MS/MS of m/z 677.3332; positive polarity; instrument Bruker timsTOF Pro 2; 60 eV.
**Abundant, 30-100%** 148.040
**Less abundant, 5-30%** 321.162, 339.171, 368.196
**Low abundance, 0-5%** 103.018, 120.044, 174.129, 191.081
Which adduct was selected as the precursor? [2M+H]+
What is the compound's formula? C20H22N2O3
Top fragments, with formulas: 339.171 C20H23N2O3+; 321.162 C20H21N2O2+; 191.081 C10H11N2O2+; 174.129 C12H16N+; 148.040 C8H6NO2+
Enter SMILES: c1cccc(C2CCN(C(=O)c3ccc(C(N)=O)cc3)CC2CO)c1
So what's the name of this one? 4-[(3R,4R)-3-(hydroxymethyl)-4-phenylpiperidine-1-carbonyl]benzamide
